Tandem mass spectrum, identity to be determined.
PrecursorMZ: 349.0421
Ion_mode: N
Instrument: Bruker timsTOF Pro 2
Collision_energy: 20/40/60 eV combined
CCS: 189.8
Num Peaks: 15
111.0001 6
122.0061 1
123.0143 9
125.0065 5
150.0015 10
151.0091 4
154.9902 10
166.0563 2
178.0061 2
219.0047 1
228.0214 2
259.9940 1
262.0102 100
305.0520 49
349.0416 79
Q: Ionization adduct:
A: [M-H]-
Q: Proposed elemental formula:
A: C16H15ClN2O3S
Q: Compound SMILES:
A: CN1CCc2c(sc(NC(=O)c3ccc(Cl)cc3)c2C(=O)O)C1
